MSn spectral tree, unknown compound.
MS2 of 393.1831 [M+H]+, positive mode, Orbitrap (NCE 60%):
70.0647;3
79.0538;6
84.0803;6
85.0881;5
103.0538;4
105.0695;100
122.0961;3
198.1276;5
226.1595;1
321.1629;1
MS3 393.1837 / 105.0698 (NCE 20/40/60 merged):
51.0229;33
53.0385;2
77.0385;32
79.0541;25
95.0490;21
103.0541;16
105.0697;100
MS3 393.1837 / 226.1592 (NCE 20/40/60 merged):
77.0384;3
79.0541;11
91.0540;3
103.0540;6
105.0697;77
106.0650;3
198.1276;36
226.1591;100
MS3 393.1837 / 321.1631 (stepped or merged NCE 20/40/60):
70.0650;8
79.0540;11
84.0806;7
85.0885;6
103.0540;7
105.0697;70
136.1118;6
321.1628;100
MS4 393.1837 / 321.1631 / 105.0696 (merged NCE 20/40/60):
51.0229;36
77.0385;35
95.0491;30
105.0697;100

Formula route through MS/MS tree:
C20H29N2O4S+, minus C12H20N2O4S gives C8H9+
C20H29N2O4S+, minus C3H4O2 gives C17H25N2O2S+, minus C9H16N2O2S gives C8H9+
{"formula": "C20H28N2O4S", "name": "4',6'-dimethyl-8-(2-phenylethanesulfonyl)-8-azaspiro[bicyclo[3.2.1]octane-3,2'-morpholin]-5'-one", "smiles": "CC1OC2(CC3CCC(C2)N3S(=O)(=O)CCc2ccccc2)CN(C)C1=O"}
